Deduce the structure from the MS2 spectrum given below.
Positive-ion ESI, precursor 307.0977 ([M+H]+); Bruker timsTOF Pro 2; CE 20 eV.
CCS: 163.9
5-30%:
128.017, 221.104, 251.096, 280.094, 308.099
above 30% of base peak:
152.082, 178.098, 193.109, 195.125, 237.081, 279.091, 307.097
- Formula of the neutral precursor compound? C12H14N6O2S
- Contained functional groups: amide, methoxy, aniline nitrogen, piperazine, pyrimidine
- Structure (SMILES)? COc1ccnc(N2CCN(C(=O)c3csnn3)CC2)n1
- Which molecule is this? 4-methoxy-2-[4-(1,2,3-thiadiazole-4-carbonyl)piperazin-1-yl]pyrimidine
